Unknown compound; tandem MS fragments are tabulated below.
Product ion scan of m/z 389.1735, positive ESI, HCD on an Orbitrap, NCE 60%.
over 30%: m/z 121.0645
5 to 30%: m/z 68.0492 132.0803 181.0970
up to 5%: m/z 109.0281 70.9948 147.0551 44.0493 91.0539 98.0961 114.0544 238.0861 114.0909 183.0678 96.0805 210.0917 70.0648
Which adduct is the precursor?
[M]+
Formula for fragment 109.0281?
C6H5O2+
Diagnostic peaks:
91.0539 = benzyl/tropylium
State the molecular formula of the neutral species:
C23H23N3O3
Degrees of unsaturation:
14
Can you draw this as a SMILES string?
CC(=O)Nc1ccc(NC(=O)c2ccoc2CN2c3ccccc3CC2C)cc1
